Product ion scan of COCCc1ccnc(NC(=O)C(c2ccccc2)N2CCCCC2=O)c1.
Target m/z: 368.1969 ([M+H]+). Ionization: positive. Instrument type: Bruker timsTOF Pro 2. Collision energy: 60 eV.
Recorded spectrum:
209.107 10 = C14H13N2+;
188.107 37 = C12H14NO+;
160.112 51 = C11H14N+;
145.102 10 = C11H13+;
144.082 11 = C10H10N+;
143.086 14 = C11H11+;
121.076 32 = C7H9N2+;
117.070 35 = C9H9+;
115.055 10 = C9H7+;
104.050 25 = C7H6N+;
91.055 100 = C7H7+;
82.066 50 = C5H8N+
CCS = 192.7
